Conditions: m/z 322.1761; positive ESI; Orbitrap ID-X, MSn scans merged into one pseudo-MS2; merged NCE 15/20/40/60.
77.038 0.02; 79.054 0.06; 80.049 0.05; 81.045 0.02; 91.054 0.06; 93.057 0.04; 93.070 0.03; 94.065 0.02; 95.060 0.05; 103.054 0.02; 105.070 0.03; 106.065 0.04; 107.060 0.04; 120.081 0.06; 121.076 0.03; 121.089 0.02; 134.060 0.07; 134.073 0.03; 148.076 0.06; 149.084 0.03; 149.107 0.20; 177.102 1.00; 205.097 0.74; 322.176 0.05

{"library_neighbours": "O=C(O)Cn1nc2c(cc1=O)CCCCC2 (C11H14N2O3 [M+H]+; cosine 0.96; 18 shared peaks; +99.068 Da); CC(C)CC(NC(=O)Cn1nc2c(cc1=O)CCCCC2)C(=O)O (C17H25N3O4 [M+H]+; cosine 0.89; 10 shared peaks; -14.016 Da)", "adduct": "[M+H]+", "formula": "C16H23N3O4", "fragments": "205.097 C11H13N2O2+; 177.102 C10H13N2O+; 149.107 C9H13N2+; 148.076 C9H10NO+; 134.060 C8H8NO+", "name": "3-Methyl-2-(2-(3-oxo-2H,3H,5H,6H,7H,8H,9H-cyclohepta(C)pyridazin-2-YL)acetamido)butanoic acid", "smiles": "CC(C)C(NC(=O)Cn1nc2c(cc1=O)CCCCC2)C(=O)O"}
